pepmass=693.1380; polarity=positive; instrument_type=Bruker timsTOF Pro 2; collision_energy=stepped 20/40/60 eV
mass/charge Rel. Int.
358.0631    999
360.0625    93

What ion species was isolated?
[2M+Na]+
Predicted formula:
C15H14FN3O3S
